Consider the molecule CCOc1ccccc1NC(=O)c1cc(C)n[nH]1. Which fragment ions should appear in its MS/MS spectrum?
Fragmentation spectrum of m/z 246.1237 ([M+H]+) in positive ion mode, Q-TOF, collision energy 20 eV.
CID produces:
strong (>30%): 109.0401
medium (5-30%): 200.0823 228.1136 246.1249
